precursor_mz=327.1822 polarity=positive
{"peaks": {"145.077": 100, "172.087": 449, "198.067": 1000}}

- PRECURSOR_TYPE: [M+H]+
- Mass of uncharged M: 326.1743
- So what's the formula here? C18H22N4O2
- Precursor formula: C18H23N4O2+
- Double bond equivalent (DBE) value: 10
- Best-matching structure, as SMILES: CC(NC(=O)Nc1cnc(-c2ccccc2)nc1)C1CCOCC1
- Best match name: 1-[1-(oxan-4-yl)ethyl]-3-(2-phenylpyrimidin-5-yl)urea
- Instrument: Bruker timsTOF Pro 2
- Collision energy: 40 eV
- Collision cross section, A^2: 189.0
